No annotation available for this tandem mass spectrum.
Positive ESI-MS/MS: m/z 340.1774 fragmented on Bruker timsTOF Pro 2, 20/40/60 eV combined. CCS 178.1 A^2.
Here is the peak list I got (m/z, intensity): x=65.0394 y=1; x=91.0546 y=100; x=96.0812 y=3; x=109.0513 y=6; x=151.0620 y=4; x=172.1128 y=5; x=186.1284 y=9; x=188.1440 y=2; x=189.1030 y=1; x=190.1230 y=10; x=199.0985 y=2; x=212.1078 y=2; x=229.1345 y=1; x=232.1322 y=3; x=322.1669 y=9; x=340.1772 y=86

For [M+H]+ the neutral molecule weighs 340.1774 - 1.0073 = 339.1701.
Q: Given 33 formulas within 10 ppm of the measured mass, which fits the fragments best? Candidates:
C9H23FN9O2P +1.4 ppm, 97%
C15H22FN5O3 -1.6 ppm, 97%
C18H21N5O2 +1.8 ppm, 100%
C18H29NOS2 +3.1 ppm, 92%
C13H22ClN9 +4.3 ppm, 93%
Rather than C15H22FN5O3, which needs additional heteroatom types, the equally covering C18H21N5O2 is selected (+1.8 ppm, RDBE 11).
Key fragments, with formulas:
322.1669 C18H20N5O+, loss of water (H2O)
190.1230 C12H16NO+, loss of C6H6N4O
186.1284 C13H16N+, loss of C5H6N4O2
109.0513 C4H5N4+, loss of C14H17NO2
91.0546 C7H7+, loss of C11H15N5O2; benzyl/tropylium
Match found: C18H21N5O2 / OC1(Cc2nc(-c3ncc[nH]3)no2)CCCN(Cc2ccccc2)C1
